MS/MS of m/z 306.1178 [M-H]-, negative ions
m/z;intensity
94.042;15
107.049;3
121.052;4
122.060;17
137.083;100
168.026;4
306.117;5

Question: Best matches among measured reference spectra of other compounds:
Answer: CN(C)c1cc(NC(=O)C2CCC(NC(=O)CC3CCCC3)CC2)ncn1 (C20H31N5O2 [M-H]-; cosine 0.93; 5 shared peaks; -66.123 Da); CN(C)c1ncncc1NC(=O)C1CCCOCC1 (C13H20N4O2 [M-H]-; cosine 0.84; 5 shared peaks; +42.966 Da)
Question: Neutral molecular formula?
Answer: C14H15F2N5O
Question: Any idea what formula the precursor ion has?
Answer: C14H14F2N5O-
Question: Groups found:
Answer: urea, benzene ring, pyrimidine, aryl fluoride
Question: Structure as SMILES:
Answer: CN(C)c1ncncc1NC(=O)NCc1cc(F)ccc1F
Question: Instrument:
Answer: Bruker timsTOF Pro 2
Question: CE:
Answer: 20/40/60 eV combined
Question: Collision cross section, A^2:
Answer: 170.8
